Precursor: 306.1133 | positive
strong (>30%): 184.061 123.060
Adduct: [M+H]+
Formula: C16H16FNO4
Rdbe: 9
Smiles: c1(C(=O)N(CC)C(C)c2ccc(F)cc2)cc(C(=O)O)co1
Instrument: Orbitrap ID-X
Collision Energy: NCE 15
